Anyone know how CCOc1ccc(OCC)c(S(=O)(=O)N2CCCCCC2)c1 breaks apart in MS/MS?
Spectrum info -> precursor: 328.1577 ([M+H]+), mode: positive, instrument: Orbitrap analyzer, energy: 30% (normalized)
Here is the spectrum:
98.0962,100(C6H12N+) 185.0267,90(C8H9O3S+) 137.0596,77(C8H9O2+) 328.1577,35(C16H26NO4S+) 156.9952,29 165.0910,21(C10H13O2+) 100.1119,19(C6H14N+) 300.1266,13(C14H22NO4S+)
109.0646,12(C7H9O+) 99.1041,12(C6H13N+) 70.0649,8(C4H8N+) 153.0545,6
